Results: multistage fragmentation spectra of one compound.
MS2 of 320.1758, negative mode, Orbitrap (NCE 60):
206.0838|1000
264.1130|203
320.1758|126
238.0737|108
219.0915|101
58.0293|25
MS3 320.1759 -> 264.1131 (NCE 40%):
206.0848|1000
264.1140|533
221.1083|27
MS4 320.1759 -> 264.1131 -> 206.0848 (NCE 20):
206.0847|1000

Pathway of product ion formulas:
C20H22N3O- -(C4H8)-> C16H14N3O- -(C2H4NO)-> C14H10N2-
1. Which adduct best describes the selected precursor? [M-H]-
2. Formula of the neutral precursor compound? C20H23N3O
3. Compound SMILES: CC(C)(C)NC(=O)CCc1ccc2nc(-c3ccccc3)[nH]c2c1
